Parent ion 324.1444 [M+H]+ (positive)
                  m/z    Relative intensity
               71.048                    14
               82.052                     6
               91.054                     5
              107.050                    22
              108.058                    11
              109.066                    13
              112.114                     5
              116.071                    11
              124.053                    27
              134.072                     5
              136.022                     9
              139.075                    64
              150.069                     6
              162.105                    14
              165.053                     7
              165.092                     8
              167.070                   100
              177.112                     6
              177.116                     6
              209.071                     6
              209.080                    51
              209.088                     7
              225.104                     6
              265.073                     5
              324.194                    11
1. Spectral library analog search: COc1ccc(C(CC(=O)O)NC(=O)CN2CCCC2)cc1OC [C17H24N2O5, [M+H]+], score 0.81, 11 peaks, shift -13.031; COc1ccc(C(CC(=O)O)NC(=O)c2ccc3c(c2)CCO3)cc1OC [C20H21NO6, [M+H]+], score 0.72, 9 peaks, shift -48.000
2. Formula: C16H21NO6
3. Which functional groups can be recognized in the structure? carboxylic acid, amide, methoxy, benzene ring
4. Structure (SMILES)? COc1ccc(C(CC(=O)O)NC(=O)C2CCCO2)cc1OC
5. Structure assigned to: 3-(3,4-dimethoxyphenyl)-3-[(oxolan-2-yl)formamido]propanoic acid
6. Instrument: Bruker timsTOF Pro 2
7. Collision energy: 20/40/60 eV combined
8. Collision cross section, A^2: 262.0
